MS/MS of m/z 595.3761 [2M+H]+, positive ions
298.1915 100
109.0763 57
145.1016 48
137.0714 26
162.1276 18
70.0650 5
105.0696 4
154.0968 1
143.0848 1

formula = C18H23N3O
smiles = Cc1ccc(C2CCCN2C(=O)Cc2c(C)n[nH]c2C)cc1
instrument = Bruker timsTOF Pro 2
collision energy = 60 eV
ccs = 247.7
